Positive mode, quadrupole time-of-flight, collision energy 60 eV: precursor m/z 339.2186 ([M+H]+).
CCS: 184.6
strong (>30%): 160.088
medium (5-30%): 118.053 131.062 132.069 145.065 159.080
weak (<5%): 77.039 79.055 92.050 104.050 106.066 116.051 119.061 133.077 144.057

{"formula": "C20H26N4O", "rdbe": "10", "groups": "alcohol, tertiary amine, benzene ring, pyridine, pyrazole", "smiles": "Cc1nn(C)c2ncc(CN(Cc3ccccc3)CC(C)(C)O)cc12"}
